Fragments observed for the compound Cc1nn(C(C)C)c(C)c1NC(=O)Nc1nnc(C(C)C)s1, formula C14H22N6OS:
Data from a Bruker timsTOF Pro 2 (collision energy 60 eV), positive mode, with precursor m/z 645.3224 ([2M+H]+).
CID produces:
138.0651 32 C6H8N3O+
144.0603 32 C5H10N3S+
154.1349 100 C8H16N3+
180.1133 71 C9H14N3O+
252.0589 2
